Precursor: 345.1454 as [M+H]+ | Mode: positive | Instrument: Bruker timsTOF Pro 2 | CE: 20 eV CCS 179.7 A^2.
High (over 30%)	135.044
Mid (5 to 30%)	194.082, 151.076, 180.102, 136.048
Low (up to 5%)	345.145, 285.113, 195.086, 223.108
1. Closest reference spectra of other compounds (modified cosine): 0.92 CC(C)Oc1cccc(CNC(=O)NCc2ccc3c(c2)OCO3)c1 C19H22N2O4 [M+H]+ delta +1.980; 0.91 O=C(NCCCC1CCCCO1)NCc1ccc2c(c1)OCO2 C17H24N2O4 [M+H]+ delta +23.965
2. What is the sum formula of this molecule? C18H20N2O5
3. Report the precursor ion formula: C18H21N2O5+
4. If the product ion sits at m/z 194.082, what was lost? C8H9NO2
5. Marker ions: 135.044 = methylenedioxybenzyl or methoxybenzoyl
6. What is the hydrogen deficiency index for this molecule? 10
7. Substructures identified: methoxy, urea, benzene ring
8. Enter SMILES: COc1cc(CNC(=O)NCc2ccc3c(c2)OCO3)cc(OC)c1
